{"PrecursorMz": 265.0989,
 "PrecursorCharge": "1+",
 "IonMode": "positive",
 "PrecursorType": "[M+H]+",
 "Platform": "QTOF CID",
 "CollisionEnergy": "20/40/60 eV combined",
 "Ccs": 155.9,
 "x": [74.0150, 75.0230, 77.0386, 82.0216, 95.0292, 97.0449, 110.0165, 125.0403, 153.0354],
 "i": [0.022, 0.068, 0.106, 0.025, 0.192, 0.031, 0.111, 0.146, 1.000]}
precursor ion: C13H14FN2O3+
fragments: 153.0354 C8H6FO2+, 125.0403 C7H6FO+, 110.0165 C6H3FO+, 97.0449 C6H6F+, 95.0292 C6H4F+, 77.0386 C6H5+, 75.0230 C6H3+
diagnostic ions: 77.0386 = phenyl
formula: C13H13FN2O3
smiles: COc1ccc(C(=O)NCc2cc(C)on2)cc1F
